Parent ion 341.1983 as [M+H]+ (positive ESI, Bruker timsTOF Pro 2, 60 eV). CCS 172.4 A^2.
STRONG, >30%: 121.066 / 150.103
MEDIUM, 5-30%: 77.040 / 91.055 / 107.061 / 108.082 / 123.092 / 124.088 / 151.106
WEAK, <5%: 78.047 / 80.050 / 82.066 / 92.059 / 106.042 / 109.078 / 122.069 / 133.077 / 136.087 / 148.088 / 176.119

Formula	C19H24N4O2
Groups	amide; methoxy; aniline nitrogen; benzene ring; piperazine; pyrimidine
Smiles	c1(CC(=O)N2CCN(c3ncc(C)c(C)n3)CC2)cccc(OC)c1
